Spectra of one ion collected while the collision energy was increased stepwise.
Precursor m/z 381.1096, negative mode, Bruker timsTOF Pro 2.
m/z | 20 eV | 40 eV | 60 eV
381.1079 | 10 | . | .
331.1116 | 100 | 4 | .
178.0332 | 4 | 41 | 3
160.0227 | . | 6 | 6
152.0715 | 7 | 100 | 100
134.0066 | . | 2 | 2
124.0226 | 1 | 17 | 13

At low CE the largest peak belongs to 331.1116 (C17H19N2O3S-); by high CE, 152.0715 (C8H10NO2-) is largest.
{"adduct": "[M-H]-", "formula": "C18H20F2N2O3S", "smiles": "c1cccc(NC(=O)CCN2C(=O)C3CCCCC3C2=O)c1SC(F)F"}
